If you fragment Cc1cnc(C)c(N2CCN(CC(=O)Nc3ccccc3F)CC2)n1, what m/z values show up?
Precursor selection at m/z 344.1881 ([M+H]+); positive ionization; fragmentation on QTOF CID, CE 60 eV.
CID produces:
TALL (over 30%): 107.0610, 150.1033, 80.0506, 176.1191, 148.0875
MEDIUM (5 to 30%): 98.0843 [C5H10N2+], 124.0558 [C7H7FN+], 82.0659 [C5H8N+], 136.0878, 175.0984, 109.0766 [C6H9N2+], 123.0924
